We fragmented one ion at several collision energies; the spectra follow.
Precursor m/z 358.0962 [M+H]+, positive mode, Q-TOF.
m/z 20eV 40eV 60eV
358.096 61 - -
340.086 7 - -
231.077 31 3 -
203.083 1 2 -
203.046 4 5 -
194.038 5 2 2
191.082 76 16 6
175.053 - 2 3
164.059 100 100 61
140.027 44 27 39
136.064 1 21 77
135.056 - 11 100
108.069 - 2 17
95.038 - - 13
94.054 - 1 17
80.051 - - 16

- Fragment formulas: 191.082 C10H11N2O2+; 140.027 C7H7ClN+; 108.069 C6H8N2+; 94.054 C5H6N2+; 80.051 C5H6N+
- Deduce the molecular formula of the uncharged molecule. C18H16ClN3O3
- Translate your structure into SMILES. O=C1COc2cc(NC3CCN(c4ccc(Cl)cc4)C3=O)ccc2N1
- Identified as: 7-{[1-(4-chlorophenyl)-2-oxopyrrolidin-3-yl]amino}-3,4-dihydro-2H-1,4-benzoxazin-3-one
